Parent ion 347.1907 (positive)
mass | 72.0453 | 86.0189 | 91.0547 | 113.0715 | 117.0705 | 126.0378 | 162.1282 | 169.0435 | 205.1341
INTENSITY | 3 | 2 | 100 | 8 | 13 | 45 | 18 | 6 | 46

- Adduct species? [M+H]+
- Which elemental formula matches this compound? C18H26N4OS
- Identify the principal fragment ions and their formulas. 205.1341 C12H17N2O+; 162.1282 C11H16N+; 126.0378 C6H8NS+; 117.0705 C9H9+; 91.0547 C7H7+
- If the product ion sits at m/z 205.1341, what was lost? C6H10N2S
- Output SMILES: c1ccccc1CC(CNC(=O)NCc1nc(C)c(C)s1)N(C)C
- Instrument: Bruker timsTOF Pro 2
- Which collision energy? 40 eV
- Collision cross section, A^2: 184.7
